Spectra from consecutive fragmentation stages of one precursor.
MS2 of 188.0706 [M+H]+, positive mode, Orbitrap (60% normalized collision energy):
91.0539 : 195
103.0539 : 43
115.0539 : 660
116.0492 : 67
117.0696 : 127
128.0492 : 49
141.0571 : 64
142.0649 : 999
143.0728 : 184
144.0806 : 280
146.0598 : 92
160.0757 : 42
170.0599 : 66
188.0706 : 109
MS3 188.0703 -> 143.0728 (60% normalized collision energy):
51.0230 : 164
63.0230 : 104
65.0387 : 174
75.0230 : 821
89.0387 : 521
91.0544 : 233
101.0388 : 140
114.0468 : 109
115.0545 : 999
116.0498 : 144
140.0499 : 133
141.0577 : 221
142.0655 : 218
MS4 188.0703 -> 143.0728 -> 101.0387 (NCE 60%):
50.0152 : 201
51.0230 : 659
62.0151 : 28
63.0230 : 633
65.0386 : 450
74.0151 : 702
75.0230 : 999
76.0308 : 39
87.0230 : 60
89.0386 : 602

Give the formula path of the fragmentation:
C11H10NO2+ -(CHO2)-> C10H9N+ -(C2H4N)-> C8H5+
Based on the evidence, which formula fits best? C11H9NO2
Molecular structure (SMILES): Cc1cc2cccc(C(=O)O)c2cn1
